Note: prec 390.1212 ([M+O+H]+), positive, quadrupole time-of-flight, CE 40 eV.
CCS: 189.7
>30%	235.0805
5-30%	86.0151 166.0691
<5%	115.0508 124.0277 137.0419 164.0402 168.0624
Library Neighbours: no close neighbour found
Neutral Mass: 373.1184
Candidate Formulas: C15H18F3N5OS (+1.6 ppm), C16H21ClFN3O4 (-3.9 ppm), C16H27Cl2F2NS (-5.2 ppm), C15H16ClN9O (+6.4 ppm), C11H20F5NO7 (+8.1 ppm); 101 CHNOPSFCl formulas within 10 ppm
Formula: C15H18F3N5OS
Rdbe: 8
Groups: tertiary amine; urea; thiophene; pyrazole; trifluoromethyl
Smiles: O=C(NCCN1CCc2sccc2C1)Nc1cnn(CC(F)(F)F)c1
